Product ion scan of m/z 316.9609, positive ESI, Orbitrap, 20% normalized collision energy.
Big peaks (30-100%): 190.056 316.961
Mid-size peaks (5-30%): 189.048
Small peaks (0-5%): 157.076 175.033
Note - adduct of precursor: [M+H]+. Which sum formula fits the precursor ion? C10H10IN2S+. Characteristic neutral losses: I (an iodine radical) to 190.056; HI (hydrogen iodide) to 189.048. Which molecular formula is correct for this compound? C10H9IN2S. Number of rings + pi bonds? 7. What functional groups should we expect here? thiophene; pyrimidine. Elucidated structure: c1(-c2c(C)sc(C)c2I)ccncn1. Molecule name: 4-(4-iodo-2,5-dimethyl-3-thienyl)pyrimidine.
